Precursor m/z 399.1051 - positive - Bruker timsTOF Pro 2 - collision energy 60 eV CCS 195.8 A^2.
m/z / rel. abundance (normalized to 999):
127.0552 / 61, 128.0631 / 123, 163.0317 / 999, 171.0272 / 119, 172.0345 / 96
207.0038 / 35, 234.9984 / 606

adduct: [M+H]+
formula: C20H19ClN4OS
smiles: Cc1cc(C(=O)N2CCN(c3ncccn3)CC2)sc1-c1cccc(Cl)c1
